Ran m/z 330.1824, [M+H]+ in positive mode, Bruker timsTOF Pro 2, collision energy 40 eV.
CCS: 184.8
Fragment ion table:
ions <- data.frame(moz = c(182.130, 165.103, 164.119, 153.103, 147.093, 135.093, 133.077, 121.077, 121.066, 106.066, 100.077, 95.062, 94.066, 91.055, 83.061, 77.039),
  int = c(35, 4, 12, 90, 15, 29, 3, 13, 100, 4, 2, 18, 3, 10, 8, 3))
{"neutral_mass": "329.1739", "precursor_ion": "C18H24N3O3+", "fragments": "182.130 C9H16N3O+; 164.119 C9H14N3+; 153.103 C8H13N2O+; 147.093 C9H11N2+; 135.093 C8H11N2+; 121.077 C7H9N2+; 121.066 C8H9O+; 95.062 C5H7N2+", "diagnostic_ions": "91.055 = benzyl/tropylium", "formula": "C18H23N3O3", "rdbe": "9", "groups": "amide; alcohol; methoxy; benzene ring; pyrrolidine; pyrazole", "smiles": "COc1cccc(CC(=O)N2CC(CO)C(c3cnn(C)c3)C2)c1"}
